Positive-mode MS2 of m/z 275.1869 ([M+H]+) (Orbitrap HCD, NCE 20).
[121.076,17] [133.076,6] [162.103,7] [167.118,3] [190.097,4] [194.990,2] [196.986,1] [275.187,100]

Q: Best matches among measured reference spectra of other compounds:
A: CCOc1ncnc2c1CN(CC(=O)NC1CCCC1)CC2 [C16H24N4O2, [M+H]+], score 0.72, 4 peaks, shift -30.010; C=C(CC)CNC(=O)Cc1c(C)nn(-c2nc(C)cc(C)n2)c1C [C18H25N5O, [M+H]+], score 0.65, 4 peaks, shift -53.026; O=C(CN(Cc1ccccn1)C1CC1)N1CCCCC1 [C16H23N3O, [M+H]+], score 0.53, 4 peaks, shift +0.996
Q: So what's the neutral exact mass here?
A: 274.1794
Q: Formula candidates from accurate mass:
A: C15H22N4O (+1.0 ppm), C15H30S2 (+2.7 ppm), C12H23FN4O2 (-3.2 ppm)
Q: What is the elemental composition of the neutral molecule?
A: C15H22N4O
Q: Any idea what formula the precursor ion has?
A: C15H23N4O+
Q: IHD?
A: 7
Q: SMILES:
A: Nc1ccnc2c1CN(CC(=O)NCC1CCC1)CC2
Q: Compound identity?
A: 2-(4-amino-5,6,7,8-tetrahydro-1,6-naphthyridin-6-yl)-N-(cyclobutylmethyl)acetamide
